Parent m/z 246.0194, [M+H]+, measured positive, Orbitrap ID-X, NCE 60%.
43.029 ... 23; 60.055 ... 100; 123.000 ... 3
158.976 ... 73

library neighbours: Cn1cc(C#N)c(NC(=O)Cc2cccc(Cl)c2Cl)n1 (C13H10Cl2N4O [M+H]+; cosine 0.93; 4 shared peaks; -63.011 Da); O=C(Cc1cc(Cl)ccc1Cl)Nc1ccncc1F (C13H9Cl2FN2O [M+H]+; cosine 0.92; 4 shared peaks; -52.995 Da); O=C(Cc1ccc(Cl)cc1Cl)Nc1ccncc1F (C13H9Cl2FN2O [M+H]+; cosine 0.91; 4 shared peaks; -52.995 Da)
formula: C9H9Cl2N3O
precursor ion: C9H10Cl2N3O+
class: Halobenzenes
smiles: NC(N)=NC(=O)Cc1c(Cl)cccc1Cl
name: guanfacine
